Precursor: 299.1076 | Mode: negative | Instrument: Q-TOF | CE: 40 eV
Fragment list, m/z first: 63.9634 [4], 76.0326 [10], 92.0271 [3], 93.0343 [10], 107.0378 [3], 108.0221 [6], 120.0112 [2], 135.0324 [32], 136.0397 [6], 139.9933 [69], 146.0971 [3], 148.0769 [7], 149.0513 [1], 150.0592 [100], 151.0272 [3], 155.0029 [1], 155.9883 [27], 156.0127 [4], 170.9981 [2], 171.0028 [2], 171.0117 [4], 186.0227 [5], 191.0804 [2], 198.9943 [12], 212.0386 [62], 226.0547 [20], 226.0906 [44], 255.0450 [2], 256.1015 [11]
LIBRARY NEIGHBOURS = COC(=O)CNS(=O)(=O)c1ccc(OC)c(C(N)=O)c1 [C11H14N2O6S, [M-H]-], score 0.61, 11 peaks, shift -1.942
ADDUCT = [M-H]-
CANDIDATE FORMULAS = C13H20N2O4S (+1.7 ppm), C11H22F2N2OS2 (+2.4 ppm), C14H16N6S (-2.8 ppm), C14H13FN6O (+4.6 ppm), C11H23ClFN2O2P (-7.0 ppm); 44 CHNOPSFCl formulas within 10 ppm
FORMULA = C13H20N2O4S
FRAGMENTS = 226.0906 C11H16NO2S-; 226.0547 C10H12NO3S-; 150.0592 C5H12NO2S-; 139.9933 C6H4O2S-; 135.0324 C7H5NO2-
SMILES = CCC(C)(C)NS(=O)(=O)c1ccc(OC)c(C(N)=O)c1
NAME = 2-methoxy-5-[(2-methylbutan-2-yl)sulfamoyl]benzamide
